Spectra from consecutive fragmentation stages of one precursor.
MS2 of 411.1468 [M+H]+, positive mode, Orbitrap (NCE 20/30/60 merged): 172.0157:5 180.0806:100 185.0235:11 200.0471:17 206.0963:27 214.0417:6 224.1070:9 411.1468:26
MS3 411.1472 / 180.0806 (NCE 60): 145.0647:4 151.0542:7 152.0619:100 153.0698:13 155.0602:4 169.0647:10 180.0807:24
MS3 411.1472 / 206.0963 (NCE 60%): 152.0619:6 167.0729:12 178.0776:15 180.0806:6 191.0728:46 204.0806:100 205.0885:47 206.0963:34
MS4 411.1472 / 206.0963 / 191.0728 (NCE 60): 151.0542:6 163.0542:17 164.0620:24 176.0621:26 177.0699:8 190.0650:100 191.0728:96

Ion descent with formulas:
C23H24ClN2O3+, minus C10H14ClNO3 gives C13H10N+
C23H24ClN2O3+, minus C8H12ClNO3 gives C15H12N+, minus CH3 gives C14H9N+
Question: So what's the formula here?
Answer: C23H23ClN2O3
Question: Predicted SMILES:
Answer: COc1cc(NCC(O)Cn2c3ccccc3c3ccccc32)c(OC)cc1Cl
